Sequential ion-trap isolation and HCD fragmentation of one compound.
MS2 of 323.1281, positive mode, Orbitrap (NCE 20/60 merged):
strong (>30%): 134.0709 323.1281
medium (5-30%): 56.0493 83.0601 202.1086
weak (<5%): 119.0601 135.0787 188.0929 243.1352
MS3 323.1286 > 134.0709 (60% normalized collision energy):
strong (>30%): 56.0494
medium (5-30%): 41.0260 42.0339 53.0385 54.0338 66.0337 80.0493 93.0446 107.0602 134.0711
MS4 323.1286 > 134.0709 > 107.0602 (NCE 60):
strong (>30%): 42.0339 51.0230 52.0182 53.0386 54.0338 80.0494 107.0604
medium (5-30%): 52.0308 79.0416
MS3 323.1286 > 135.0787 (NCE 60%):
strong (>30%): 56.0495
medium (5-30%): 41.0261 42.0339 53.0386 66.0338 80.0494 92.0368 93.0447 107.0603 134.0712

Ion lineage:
C13H19N6O2S+ -(C6H11N3O2S)-> C7H8N3+ -(CHN)-> C6H7N2+
C13H19N6O2S+ -(C6H10N3O2S)-> C7H9N3+
Adduct: [M+H]+
Formula: C13H18N6O2S
Smiles: Cc1nccn1-c1ccc(N2CCN(S(C)(=O)=O)CC2)nn1
